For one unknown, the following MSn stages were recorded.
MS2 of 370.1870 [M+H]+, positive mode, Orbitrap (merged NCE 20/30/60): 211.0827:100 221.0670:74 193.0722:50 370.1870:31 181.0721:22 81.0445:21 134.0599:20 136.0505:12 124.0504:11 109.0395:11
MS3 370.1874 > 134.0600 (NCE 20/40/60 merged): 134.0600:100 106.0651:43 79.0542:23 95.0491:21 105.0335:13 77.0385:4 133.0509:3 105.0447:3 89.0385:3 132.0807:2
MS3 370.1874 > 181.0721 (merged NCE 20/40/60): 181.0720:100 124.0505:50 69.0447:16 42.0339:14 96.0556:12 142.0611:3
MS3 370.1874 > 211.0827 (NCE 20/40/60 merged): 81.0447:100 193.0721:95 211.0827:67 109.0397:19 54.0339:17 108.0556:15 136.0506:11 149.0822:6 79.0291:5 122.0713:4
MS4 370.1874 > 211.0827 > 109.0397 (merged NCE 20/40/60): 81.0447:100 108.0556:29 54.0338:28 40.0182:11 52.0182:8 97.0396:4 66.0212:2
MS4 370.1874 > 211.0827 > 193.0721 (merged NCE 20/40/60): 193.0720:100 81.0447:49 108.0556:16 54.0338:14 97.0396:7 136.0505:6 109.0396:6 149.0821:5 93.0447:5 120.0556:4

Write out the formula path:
C19H24N5O3+ -(C11H16N4O2)-> C8H8NO+
C19H24N5O3+ -(C12H15NO)-> C7H9N4O2+
Question: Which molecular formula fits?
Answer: C19H23N5O3
Question: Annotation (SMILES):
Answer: CCC(C)c1ccc(NC(=O)Cn2cnc3c2c(=O)n(C)c(=O)n3C)cc1
